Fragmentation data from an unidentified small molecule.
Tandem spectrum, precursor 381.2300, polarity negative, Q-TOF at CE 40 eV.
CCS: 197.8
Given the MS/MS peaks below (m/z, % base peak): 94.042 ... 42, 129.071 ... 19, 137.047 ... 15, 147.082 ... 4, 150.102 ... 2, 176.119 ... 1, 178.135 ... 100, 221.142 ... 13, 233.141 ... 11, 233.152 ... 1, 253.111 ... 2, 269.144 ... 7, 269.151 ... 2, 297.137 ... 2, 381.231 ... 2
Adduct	[M-H]-
Formula	C22H30N4O2
Groups	amide; alcohol; aniline nitrogen; benzene ring; pyrazole
Smiles	c1ccccc1C1(CNC(=O)c2cnn3c2NCCC3C(C)(C)C)CC(O)C1
